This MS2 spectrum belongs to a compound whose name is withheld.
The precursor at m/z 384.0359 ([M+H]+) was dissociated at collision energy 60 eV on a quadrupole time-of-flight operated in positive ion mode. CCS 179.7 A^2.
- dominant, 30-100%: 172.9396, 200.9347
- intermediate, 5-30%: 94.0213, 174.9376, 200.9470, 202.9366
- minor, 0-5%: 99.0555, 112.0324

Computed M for [M+H]+: 384.0359 - 1.0073 = 383.0286
Elemental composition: C15H15BrFN3O3, +1.4 ppm, RDBE 9.
Going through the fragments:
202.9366 C9H2BrN+, loss of C6H14FN2O3
200.9347 C7H3BrFO+, loss of C8H13N3O2
172.9396 C6H3BrF+, loss of C9H13N3O3
94.0213 C6H3F+, loss of C9H13BrN3O3
Structural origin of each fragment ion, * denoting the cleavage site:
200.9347 *C(=O)c1ccc(F)c(Br)c1
172.9396 *c1ccc(F)c(Br)c1
94.0213 *c1ccc(F)c(*)c1
What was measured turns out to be OC1CC(c2nnc(CC)o2)N(C(=O)c2ccc(F)c(Br)c2)C1, i.e. C15H15BrFN3O3.
